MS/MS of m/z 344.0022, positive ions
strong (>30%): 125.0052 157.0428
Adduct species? [M+H]+
Neutral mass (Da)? 342.9949
Determine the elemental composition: C13H11Cl2N3O2S
MS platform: Orbitrap ID-X
Energy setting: NCE 20
